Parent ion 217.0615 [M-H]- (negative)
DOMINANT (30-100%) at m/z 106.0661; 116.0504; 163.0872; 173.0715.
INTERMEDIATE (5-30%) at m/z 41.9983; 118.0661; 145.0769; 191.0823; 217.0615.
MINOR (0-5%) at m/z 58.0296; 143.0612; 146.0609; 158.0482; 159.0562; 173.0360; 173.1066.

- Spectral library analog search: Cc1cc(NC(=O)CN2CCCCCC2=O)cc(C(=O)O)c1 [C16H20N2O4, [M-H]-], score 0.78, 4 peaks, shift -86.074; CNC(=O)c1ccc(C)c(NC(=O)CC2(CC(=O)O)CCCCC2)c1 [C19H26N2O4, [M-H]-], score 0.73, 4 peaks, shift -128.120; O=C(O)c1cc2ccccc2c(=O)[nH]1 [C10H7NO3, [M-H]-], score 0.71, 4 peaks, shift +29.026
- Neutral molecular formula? C11H10N2O3
- What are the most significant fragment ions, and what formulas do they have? 173.0715 C10H9N2O-, 145.0769 C9H9N2-, 41.9983 CNO-
- Diagnostic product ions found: 41.9983 = cyanate
- What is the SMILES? Cc1cccc2c(=O)n(CC(=O)O)cnc12
- MS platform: Orbitrap ID-X, MSn scans merged into one pseudo-MS2
- Energy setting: stepped or merged NCE 15/20/40/60
